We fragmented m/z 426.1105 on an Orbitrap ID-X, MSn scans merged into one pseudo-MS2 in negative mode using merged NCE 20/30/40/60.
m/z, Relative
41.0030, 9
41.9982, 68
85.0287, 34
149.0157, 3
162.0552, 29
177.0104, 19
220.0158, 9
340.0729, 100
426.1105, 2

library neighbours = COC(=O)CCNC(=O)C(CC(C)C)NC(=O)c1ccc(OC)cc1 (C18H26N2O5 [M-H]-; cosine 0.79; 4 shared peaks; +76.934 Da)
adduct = [M-H]-
neutral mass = 427.1187
formula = C23H22ClNO5
fragments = 340.0729 C19H15ClNO3-; 220.0158 C11H7ClNO2-; 177.0104 C10H6ClO-; 162.0552 C9H8NO2-; 149.0157 C9H6Cl-; 85.0287 C4H5O2-; 41.9982 CNO-; 41.0030 C2HO-
smiles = CC(C)(Oc1ccc(CCNC(=O)c2ccc(-c3ccc(Cl)cc3)o2)cc1)C(=O)O
name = 2-[4-(2-{[5-(4-chlorophenyl)-2-furoyl]amino}ethyl)phenoxy]-2-methylpropanoic acid
